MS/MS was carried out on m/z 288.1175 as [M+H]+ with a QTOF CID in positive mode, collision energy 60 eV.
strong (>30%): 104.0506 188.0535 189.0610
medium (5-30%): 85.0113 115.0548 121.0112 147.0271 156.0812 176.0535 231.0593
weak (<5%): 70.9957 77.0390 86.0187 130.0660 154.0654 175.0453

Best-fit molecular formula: C15H17N3OS
Annotation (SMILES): Cc1nc(-c2ccccc2)sc1CNC(=O)NC1CC1
